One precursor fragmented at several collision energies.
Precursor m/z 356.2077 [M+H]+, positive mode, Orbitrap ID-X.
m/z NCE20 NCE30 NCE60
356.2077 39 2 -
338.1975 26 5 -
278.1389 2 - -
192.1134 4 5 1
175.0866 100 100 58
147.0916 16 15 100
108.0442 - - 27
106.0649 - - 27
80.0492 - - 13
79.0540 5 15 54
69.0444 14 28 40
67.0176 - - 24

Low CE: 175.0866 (C10H11N2O+) most intense. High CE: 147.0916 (C9H11N2+) most intense.
Product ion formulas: 338.1975 C19H24N5O+, 175.0866 C10H11N2O+, 147.0916 C9H11N2+, 108.0442 C6H6NO+, 106.0649 C7H8N+, 80.0492 C5H6N+, 79.0540 C6H7+, 69.0444 C3H5N2+
Proposed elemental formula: C19H25N5O2
Structural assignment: Cc1nc(C2CC2)nc(C)c1C(=O)NC1CC(Cn2cccn2)CC1O
